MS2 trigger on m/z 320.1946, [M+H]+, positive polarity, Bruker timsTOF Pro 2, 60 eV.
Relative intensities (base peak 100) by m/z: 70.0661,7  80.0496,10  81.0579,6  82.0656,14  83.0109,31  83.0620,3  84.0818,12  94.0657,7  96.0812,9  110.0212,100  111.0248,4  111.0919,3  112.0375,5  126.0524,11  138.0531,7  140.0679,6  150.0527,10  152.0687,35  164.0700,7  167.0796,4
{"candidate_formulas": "C15H24F3N3O (+0.6 ppm), C13H29N5S2 (+2.8 ppm), C12H25N5O5 (+5.5 ppm); 16 CHNOPSFCl formulas within 10 ppm", "formula": "C15H24F3N3O", "precursor_ion": "C15H25F3N3O+", "fragments": "152.0687 C6H9F3N+; 150.0527 C6H7F3N+; 126.0524 C4H7F3N+; 110.0212 C3H3F3N+; 84.0818 C5H10N+; 83.0109 C2H2F3+; 82.0656 C5H8N+; 80.0496 C5H6N+", "rdbe": "4", "smiles": "CC(C)(C)c1cnc(CN2CCCN(CC(F)(F)F)CC2)o1"}
